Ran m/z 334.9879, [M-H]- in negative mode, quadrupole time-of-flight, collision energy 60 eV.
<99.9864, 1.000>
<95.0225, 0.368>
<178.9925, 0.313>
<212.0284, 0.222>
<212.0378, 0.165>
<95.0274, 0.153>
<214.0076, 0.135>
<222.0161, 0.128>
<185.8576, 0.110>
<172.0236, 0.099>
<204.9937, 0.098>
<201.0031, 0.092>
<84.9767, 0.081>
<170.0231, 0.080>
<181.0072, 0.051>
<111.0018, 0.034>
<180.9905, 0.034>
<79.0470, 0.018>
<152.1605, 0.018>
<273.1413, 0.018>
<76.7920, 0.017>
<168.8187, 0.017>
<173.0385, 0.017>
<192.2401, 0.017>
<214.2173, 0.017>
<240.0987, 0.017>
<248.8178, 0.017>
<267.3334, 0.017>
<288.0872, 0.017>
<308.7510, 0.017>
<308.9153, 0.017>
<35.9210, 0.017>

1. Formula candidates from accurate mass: C12H8ClF3N2O2S (+1.4 ppm), C10H7F3N4O2S2 (-3.2 ppm), C12H3ClF2N6O2 (-6.6 ppm), C10H16Cl2FO3PS (+9.8 ppm), C16H8ClF2O2P (+9.9 ppm); 113 CHNOPSFCl formulas within 10 ppm
2. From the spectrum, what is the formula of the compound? C12H8ClF3N2O2S
3. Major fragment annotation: 170.0231 C8H3F3N-; 99.9864 C3H2NOS-
4. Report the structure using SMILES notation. O=C(NCc1csc(=O)[nH]1)c1ccc(C(F)(F)F)cc1Cl
